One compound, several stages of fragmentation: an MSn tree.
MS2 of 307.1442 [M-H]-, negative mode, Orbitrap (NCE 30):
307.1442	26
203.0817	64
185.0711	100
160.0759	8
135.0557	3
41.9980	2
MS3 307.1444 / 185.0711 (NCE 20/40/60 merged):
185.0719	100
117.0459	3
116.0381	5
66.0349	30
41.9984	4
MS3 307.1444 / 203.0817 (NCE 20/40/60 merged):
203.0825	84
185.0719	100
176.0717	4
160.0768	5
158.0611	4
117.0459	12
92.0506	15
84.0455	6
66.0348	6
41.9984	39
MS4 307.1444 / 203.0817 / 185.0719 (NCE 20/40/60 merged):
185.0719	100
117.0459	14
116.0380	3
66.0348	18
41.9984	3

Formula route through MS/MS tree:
C19H19N2O2-, minus C8H10O gives C11H9N2O-
C19H19N2O2-, minus C8H8 gives C11H11N2O2-, minus H2O gives C11H9N2O-
Q: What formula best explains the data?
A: C19H20N2O2
Q: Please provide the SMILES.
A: O=C(NCCc1ccccc1)c1ccccc1NC(=O)C1CC1
